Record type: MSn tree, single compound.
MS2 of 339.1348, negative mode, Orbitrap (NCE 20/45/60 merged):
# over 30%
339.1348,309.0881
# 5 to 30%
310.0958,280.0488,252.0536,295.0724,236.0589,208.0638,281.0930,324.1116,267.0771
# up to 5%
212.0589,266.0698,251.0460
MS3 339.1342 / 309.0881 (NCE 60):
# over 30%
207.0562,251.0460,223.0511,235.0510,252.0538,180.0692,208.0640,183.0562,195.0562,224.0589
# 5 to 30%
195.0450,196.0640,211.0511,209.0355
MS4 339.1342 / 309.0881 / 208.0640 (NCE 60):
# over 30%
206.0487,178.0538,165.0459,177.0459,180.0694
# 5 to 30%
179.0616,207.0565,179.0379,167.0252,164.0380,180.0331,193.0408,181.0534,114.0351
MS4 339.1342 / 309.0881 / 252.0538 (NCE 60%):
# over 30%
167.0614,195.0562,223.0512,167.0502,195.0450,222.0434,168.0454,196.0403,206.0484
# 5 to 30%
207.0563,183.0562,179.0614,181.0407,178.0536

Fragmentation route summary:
C19H19N2O4-, minus C2H6 gives C17H13N2O4-
1. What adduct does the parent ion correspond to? [M-H]-
2. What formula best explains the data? C19H20N2O4
3. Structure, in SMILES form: CCOc1ccc(-c2[nH]ncc2-c2ccc(OC)c(OC)c2)c(O)c1
